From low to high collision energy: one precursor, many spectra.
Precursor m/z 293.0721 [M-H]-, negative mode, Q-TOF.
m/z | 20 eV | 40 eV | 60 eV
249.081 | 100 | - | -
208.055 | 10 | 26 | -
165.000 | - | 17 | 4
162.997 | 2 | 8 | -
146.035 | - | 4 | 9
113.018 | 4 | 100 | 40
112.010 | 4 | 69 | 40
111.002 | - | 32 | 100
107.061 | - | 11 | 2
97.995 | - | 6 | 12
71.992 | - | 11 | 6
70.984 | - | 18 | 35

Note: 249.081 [C11H13N4OS-] is the top peak at low CE, replaced by 111.002 [C4H3N2S-] once the energy is high.
{"formula": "C12H14N4O3S", "name": "2-{[(1-propyl-1H-pyrazol-4-yl)formamido]methyl}-1,3-thiazole-4-carboxylic acid", "smiles": "CCCn1cc(C(=O)NCc2nc(C(=O)O)cs2)cn1"}
